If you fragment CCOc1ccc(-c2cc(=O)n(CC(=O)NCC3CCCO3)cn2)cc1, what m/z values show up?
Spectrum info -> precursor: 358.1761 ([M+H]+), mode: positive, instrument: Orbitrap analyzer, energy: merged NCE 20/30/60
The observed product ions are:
m/z: 55.0177 | h: 466 | annotation: C3H3O+ / m/z: 135.0803 | h: 86 / m/z: 189.0658 | h: 36 | annotation: C10H9N2O2+ / m/z: 217.0973 | h: 78 | annotation: C12H13N2O2+ / m/z: 229.0972 | h: 82 | annotation: C13H13N2O2+ / m/z: 247.1076 | h: 49 / m/z: 257.0919 | h: 999 | annotation: C14H13N2O3+ / m/z: 358.1754 | h: 351 | annotation: C19H24N3O4+
